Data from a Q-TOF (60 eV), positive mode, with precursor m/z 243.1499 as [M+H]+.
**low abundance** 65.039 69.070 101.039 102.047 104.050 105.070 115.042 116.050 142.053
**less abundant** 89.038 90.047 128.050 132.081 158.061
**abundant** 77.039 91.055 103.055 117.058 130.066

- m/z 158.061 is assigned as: C10H8NO+
- Candidate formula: C15H18N2O
- What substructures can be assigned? amide, benzene ring, indole
- SMILES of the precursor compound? Cn1cc(C(=O)NC2CCCC2)c2ccccc21
